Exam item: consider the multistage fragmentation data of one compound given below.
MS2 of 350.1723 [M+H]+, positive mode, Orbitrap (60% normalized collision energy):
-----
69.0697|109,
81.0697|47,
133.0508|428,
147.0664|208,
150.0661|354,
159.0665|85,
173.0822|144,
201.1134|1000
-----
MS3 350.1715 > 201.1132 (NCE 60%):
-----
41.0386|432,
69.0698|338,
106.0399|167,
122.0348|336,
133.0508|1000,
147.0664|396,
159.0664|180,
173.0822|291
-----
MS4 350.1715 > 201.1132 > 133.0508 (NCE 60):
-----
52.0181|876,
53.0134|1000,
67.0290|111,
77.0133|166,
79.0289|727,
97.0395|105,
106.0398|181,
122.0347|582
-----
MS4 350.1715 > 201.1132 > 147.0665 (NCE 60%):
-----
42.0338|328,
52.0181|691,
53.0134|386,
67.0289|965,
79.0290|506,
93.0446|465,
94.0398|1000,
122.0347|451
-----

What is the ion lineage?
C18H20N7O+ -(C7H7N3O)-> C11H13N4+ -(C5H8)-> C6H5N4+
C18H20N7O+ -(C7H7N3O)-> C11H13N4+ -(C4H6)-> C7H7N4+
formula: C18H19N7O
smiles: Cc1cn2nc(OCC3CCN(c4nccc(C#N)n4)CC3)ccc2n1
name: 2-{4-[({2-methylimidazo[1,2-b]pyridazin-6-yl}oxy)methyl]piperidin-1-yl}pyrimidine-4-carbonitrile
